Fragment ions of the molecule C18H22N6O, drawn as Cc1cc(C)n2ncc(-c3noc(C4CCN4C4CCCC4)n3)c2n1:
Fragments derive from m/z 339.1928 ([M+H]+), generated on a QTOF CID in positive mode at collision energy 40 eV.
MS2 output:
mass/charge|RA|Ion
124.1126|1000|C8H14N+
134.0717|69|C7H8N3+
161.0827|73|
173.0833|26|
188.0939|148|C9H10N5+
189.0776|40|
215.1041|29|C10H11N6+
216.0882|44|C10H10N5O+
243.0997|92|C11H11N6O+
Ion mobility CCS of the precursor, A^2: 182.5
